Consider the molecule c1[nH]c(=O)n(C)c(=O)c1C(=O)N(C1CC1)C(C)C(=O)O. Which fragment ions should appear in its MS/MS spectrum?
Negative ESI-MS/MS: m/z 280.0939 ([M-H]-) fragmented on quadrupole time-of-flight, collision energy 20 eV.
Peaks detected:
STRONG (over 30%): 125.0359 128.0718 208.0725 280.0945. MEDIUM (5 to 30%): 236.1044. WEAK (up to 5%): 209.0922.
Collision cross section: 160.0
